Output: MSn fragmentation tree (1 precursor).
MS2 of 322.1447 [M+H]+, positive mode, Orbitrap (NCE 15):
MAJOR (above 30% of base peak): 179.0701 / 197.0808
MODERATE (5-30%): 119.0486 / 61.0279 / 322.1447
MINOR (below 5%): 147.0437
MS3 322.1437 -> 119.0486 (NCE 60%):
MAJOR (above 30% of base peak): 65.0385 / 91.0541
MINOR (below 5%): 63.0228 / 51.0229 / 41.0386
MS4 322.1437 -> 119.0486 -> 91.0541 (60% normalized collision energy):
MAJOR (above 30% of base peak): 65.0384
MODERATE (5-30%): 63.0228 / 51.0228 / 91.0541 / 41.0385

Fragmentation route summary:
C20H20NO3+ -(C12H13NO2)-> C8H7O+ -(CO)-> C7H7+
1. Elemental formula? C20H19NO3
2. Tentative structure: c1ccc2cccc(NC(=O)c3ccccc3OCCOC)c2c1
